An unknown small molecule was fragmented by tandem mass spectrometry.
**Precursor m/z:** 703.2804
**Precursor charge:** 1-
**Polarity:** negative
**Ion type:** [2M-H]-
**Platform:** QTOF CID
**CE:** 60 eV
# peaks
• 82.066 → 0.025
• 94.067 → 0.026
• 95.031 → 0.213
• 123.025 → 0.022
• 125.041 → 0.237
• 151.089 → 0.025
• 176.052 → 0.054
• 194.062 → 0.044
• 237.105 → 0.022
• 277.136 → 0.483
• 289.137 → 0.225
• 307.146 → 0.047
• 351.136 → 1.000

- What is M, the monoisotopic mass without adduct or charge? 352.1435
- What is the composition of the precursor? C34H41F2N4O10-
- Give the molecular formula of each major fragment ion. 351.136 C17H20FN2O5-; 307.146 C16H20FN2O3-; 194.062 C10H9FNO2-; 176.052 C10H7FNO-; 125.041 C7H6FO-
- Give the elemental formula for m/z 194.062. C10H9FNO2-
- Molecular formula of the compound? C17H21FN2O5
- functional_groups: carboxylic acid; amide; methoxy; tertiary amine; benzene ring; piperazine; aryl fluoride
- Identify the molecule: 3-[4-(5-fluoro-2-methoxybenzoyl)piperazin-1-yl]oxolane-3-carboxylic acid
- Structure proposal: C1CN(C2(C(=O)O)CCOC2)CCN1C(=O)c1cc(F)ccc1OC
